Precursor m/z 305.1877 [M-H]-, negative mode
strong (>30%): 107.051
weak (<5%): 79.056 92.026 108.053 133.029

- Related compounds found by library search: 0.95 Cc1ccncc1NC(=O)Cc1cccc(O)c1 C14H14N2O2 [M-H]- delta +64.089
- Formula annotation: C17H26N2O3
- Deduced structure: CC1CCN(CC(O)CNC(=O)Cc2cccc(O)c2)CC1
- MS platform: Bruker timsTOF Pro 2
- Which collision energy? 40 eV
- CCS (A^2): 174.2
